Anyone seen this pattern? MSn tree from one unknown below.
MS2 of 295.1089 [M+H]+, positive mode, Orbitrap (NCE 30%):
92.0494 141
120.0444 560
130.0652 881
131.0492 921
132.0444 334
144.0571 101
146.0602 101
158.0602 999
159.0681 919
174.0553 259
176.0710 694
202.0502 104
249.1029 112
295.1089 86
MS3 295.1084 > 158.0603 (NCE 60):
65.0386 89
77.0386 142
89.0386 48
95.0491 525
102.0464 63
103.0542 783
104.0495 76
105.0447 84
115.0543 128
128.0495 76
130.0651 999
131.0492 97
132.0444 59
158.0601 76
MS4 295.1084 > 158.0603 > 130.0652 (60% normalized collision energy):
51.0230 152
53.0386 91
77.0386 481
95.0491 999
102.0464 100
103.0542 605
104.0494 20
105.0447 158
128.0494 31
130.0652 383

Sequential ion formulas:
C17H15N2O3+ -(C7H7NO2)-> C10H8NO+ -(CO)-> C9H8N+
1. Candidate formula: C17H14N2O3
2. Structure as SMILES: O=C(Nc1ccccc1)C12CC1C(=NO)c1ccccc1O2
3. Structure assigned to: PHCCC
